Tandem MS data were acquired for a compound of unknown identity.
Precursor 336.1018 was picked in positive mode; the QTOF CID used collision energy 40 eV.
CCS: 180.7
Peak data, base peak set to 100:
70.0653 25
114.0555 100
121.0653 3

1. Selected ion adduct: [M+H]+
2. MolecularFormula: C15H17N3O4S
3. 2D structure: c1(Cc2nnc(SCCN3CCOC3=O)o2)cccc(OC)c1
